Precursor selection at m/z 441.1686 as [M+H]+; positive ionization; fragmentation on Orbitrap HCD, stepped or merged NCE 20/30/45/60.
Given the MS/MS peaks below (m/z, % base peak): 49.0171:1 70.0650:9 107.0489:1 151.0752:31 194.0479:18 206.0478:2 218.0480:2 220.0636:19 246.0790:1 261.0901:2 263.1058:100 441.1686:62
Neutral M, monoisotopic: 440.1615
Provide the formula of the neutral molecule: C23H25ClN4O3
MS2 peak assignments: 263.1058 C13H16ClN4+; 220.0636 C11H11ClN3+; 151.0752 C9H11O2+
Elucidated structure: COc1ccc(CC(=O)N2CCN(c3nccn3-c3cccc(Cl)c3)CC2)cc1OC
